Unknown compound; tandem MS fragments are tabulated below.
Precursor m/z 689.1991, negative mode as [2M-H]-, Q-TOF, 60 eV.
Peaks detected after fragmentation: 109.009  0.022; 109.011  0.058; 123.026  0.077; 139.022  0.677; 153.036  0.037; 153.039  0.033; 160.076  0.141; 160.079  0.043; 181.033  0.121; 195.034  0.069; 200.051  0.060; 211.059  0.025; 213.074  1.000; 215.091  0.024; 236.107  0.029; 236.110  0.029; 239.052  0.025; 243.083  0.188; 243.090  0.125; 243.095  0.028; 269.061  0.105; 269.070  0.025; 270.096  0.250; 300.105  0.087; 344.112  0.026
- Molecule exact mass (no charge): 345.1035
- Which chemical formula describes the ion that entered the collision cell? C36H37N2O8S2-
- Note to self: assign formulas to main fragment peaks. 300.105 C17H18NO2S-; 270.096 C16H16NOS-; 181.033 C9H9O2S-; 160.076 C10H10NO-; 153.039 C8H9OS-; 139.022 C7H7OS-; 123.026 C7H7S-; 109.011 C6H5S-
- Suggest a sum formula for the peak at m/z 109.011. C6H5S-
- Give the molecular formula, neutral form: C18H19NO4S
- Resolved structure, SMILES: Cc1ccc(CN(CC(=O)O)C(=O)c2cc3c(s2)CCOC3)cc1
